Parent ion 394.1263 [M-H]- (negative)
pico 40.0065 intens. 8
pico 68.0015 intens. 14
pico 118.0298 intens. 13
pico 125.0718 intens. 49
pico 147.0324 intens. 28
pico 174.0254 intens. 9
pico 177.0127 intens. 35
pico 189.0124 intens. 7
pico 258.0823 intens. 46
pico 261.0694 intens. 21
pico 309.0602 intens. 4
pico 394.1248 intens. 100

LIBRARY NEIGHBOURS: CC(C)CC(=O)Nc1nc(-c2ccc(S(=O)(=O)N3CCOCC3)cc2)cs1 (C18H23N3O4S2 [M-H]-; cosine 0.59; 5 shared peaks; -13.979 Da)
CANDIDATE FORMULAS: C18H25N3O3S2 (-0.4 ppm), C17H25Cl2F2N3O (-1.8 ppm), C15H26NO9P (-2.4 ppm), C11H23ClN9O3P (-3.6 ppm); 66 CHNOPSFCl formulas within 5 ppm
FORMULA: C18H25N3O3S2
PRECURSOR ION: C18H24N3O3S2-
GROUPS: amide; sulfonamide; benzene ring; thiazole
SMILES: CCC(C)C(=O)Nc1nc(-c2ccc(S(=O)(=O)N(CC)CC)cc2)cs1
NAME: FASN-IN-1
INSTRUMENT: Orbitrap ID-X, MSn scans merged into one pseudo-MS2
COLLISION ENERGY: NCE 20/40/45/60 merged
